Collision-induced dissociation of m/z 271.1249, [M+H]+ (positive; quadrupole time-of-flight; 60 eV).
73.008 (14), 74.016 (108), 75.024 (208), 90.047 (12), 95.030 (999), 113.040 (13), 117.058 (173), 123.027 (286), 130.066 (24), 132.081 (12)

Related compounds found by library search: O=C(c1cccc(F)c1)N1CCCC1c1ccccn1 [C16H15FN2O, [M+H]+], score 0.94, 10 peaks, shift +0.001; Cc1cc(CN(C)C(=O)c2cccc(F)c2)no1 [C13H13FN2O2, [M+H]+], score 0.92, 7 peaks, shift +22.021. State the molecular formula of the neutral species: C16H15FN2O. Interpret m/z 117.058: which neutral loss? C8H9FNO. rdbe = 10. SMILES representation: O=C(c1ccc(F)cc1)N1CCCC1c1ccccn1. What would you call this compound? 2-[1-(4-fluorobenzoyl)pyrrolidin-2-yl]pyridine.
